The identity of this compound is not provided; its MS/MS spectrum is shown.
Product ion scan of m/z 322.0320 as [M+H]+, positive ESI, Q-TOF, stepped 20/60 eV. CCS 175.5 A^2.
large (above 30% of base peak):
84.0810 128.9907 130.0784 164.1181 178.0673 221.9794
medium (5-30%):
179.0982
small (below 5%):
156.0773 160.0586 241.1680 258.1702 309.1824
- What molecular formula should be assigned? C12H13ClFNO4S
- What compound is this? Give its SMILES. C(=O)(O)CN(CC1CC1)S(=O)(=O)c1ccc(F)c(Cl)c1
